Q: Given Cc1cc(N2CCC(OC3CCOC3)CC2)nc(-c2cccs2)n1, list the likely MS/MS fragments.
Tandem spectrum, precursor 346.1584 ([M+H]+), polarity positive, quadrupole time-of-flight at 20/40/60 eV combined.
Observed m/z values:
m/z=110.0067; rel=4,
m/z=134.0066; rel=2,
m/z=175.0330; rel=10; label=C9H7N2S+,
m/z=177.0483; rel=2; label=C9H9N2S+,
m/z=204.0596; rel=42; label=C10H10N3S+,
m/z=206.0569; rel=3,
m/z=230.0748; rel=10; label=C12H12N3S+,
m/z=258.1064; rel=20; label=C14H16N3S+,
m/z=276.1167; rel=8; label=C14H18N3OS+,
m/z=346.1592; rel=100; label=C18H24N3O2S+
